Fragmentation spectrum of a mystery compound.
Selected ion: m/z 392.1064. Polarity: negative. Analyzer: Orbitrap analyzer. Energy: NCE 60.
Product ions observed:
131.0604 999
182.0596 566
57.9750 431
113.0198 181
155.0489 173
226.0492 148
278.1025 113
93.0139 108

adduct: [M-H]-
neutral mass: 393.1147
formula: C21H19N3O3S
rdbe: 14
smiles: Cc1cc(C(=O)O)ccc1-c1ccc(C=NNC(=S)NCc2ccccc2)o1
